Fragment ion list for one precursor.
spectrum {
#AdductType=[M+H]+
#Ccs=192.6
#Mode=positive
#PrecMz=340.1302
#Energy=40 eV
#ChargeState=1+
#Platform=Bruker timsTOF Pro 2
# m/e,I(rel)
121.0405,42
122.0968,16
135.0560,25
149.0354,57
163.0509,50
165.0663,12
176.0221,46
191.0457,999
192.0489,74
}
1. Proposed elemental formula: C18H17N3O4
2. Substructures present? amide; benzene ring
3. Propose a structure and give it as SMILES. CCc1ccccc1NC(=O)C(=O)Nc1ccc2c(c1)oc(=O)n2C
4. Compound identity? N'-(2-ethylphenyl)-N-(3-methyl-2-oxo-2,3-dihydro-1,3-benzoxazol-6-yl)ethanediamide
